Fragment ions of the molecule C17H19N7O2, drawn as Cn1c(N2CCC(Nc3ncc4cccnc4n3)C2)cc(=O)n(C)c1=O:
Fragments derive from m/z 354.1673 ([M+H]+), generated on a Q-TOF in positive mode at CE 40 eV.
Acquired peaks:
<94.064, 4>; <147.067, 12>; <151.087, 14>; <168.078, 7>; <170.070, 6>; <171.067, 84>; <182.072, 3>; <185.079, 3>; <185.085, 5>; <197.084, 12>; <199.098, 100>; <208.109, 40>; <216.126, 22>; <242.104, 44>; <266.103, 47>; <354.167, 10>
